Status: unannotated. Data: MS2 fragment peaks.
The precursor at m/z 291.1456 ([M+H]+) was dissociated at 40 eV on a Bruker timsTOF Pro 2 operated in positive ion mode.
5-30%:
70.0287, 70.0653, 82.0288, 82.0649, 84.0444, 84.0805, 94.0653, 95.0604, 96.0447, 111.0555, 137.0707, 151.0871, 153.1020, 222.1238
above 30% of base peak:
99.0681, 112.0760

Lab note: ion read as [M+H]+, so M = 291.1456 - 1.0073 = 290.1383 Da.
Formula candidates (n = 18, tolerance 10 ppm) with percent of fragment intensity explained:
C14H18N4O3 +1.5 ppm, 100%
C9H19ClN8O +4.4 ppm, 100%
C8H19N8O2P +5.0 ppm, 100%
C12H17F3N4O +9.9 ppm, 100%
Tied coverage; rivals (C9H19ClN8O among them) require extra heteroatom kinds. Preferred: C14H18N4O3, +1.5 ppm, RDBE 8.
Can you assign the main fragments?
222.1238 C11H16N3O2+, loss of C3H3NO
151.0871 C8H11N2O+, loss of C6H8N2O2
112.0760 C6H10NO+, loss of C8H9N3O2
95.0604 C5H7N2+, loss of C9H12N2O3
84.0805 C5H10N+, loss of C9H9N3O3
Best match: CC1CN(Cc2ccon2)CC(c2nc(C3CC3)no2)O1 [C14H18N4O3]
